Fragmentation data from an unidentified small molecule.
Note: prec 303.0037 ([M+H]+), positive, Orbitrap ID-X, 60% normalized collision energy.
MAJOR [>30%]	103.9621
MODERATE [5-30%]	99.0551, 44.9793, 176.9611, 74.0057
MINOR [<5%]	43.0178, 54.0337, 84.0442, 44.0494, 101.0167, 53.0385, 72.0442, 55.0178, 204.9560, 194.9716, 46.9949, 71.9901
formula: C9H10N4O2S3
smiles: CSc1nsc(SCC(=O)Nc2cc(C)on2)n1
